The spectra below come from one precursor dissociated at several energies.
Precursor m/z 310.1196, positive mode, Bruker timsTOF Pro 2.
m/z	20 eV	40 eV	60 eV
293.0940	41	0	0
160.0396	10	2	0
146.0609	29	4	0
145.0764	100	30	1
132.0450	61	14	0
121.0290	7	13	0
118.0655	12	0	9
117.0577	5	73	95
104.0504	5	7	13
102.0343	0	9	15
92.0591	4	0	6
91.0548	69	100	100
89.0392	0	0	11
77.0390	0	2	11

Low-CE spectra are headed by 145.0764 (C9H9N2+); high-CE spectra are headed by 91.0548 (C7H7+).
What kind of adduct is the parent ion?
[M+H]+
For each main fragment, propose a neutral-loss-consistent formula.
293.0940 C17H13N2O3+, 145.0764 C9H9N2+, 132.0450 C8H6NO+, 121.0290 C7H5O2+, 104.0504 C7H6N+, 102.0343 C7H4N+, 91.0548 C7H7+, 89.0392 C7H5+
Formula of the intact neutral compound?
C17H15N3O3
Resolved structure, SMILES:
NC(=O)c1ccccc1OCc1nc(Cc2ccccc2)no1
